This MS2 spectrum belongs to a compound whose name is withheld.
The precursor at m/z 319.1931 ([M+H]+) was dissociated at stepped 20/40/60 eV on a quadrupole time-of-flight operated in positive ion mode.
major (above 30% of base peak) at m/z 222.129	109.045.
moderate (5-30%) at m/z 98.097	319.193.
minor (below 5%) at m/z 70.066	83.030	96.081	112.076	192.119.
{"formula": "C17H23FN4O", "smiles": "Cc1nnc(CN2CCCC(OCc3ccccc3F)C2)n1C"}
